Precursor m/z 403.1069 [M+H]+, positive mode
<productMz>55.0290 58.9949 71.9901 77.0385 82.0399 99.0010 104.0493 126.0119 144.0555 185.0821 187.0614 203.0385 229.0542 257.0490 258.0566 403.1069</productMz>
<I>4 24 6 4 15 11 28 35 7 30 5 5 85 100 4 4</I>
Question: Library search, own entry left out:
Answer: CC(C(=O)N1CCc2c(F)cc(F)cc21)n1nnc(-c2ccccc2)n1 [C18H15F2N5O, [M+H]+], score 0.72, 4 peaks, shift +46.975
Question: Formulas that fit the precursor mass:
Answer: C13H17Cl2FN10 (-0.6 ppm), C19H14N8OS (-3.7 ppm), C12H20ClF5N2O5 (+3.8 ppm); 104 CHNOPSFCl formulas within 5 ppm
Question: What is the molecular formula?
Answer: C19H14N8OS
Question: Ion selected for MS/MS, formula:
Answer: C19H15N8OS+
Question: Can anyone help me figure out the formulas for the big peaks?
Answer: 257.0490 C12H9N4OS+, 229.0542 C11H9N4S+, 185.0821 C10H9N4+
Question: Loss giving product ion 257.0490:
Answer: C7H6N4
Question: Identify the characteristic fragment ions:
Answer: 77.0385 = phenyl
Question: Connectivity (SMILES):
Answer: O=c1cc(CSc2nnnn2-c2ccccc2)nc2nc(-c3ccccc3)[nH]n12
Question: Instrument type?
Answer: Orbitrap ID-X, MSn scans merged into one pseudo-MS2
Question: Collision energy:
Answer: NCE 15/20/40/60 merged
